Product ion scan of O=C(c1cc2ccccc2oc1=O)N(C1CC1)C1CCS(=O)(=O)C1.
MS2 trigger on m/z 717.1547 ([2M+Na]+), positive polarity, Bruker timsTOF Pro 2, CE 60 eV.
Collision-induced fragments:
mz:370.072 ab:999, mz:178.097 ab:31, mz:176.052 ab:90, mz:152.083 ab:88
Collision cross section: 254.4
